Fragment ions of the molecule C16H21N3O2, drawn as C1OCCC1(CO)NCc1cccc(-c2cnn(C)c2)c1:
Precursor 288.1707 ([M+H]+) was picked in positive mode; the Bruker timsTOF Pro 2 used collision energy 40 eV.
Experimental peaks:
103.0545:19 115.0547:4 117.0699:5 127.0525:2 128.0631:2 130.0650:19 143.0738:7 144.0803:10 154.0660:3 155.0605:23 156.0675:12 169.0757:3 171.0919:100
